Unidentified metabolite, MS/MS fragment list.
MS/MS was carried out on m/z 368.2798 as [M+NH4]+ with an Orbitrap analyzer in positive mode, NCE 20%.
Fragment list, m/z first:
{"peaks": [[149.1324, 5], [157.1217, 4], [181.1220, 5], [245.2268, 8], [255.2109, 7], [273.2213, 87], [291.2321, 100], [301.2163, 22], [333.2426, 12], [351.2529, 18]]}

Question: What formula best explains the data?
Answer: C21H34O4
Question: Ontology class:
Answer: Diterpenoids
Question: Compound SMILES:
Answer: C=C1CCC2C(C)(C(=O)OC)CCCC2(C)C1CCC(C)CC(=O)O
Question: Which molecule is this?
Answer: 1-Naphthalenepentanoic acid, decahydro-5-(methoxycarbonyl)-beta,5,8a-trimethyl-2-methylene-
